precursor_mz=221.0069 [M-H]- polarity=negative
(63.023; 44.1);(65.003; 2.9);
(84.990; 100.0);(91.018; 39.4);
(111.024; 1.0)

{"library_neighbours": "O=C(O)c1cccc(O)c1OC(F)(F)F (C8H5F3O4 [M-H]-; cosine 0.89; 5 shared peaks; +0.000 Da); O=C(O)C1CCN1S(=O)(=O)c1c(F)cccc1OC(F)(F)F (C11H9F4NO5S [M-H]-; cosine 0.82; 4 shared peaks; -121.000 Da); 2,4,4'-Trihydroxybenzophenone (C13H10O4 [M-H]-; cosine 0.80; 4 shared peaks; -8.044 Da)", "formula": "C8H5F3O4", "name": "3-hydroxy-5-(trifluoromethoxy)benzoic acid", "smiles": "O=C(O)c1cc(O)cc(OC(F)(F)F)c1", "instrument": "Orbitrap ID-X", "collision_energy": "NCE 60%"}
